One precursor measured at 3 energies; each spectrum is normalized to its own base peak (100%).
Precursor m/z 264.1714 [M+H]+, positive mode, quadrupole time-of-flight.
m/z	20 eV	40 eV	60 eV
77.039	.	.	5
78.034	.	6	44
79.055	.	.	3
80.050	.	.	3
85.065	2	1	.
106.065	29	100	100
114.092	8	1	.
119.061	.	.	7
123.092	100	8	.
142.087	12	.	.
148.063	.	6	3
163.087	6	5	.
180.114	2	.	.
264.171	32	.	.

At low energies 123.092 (C7H11N2+) dominates the spectrum; 106.065 (C7H8N+) does so at high energies.
{"formula": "C14H21N3O2", "smiles": "CC(C)(C)C(=O)NCC(=O)NC(C)c1ccccn1"}
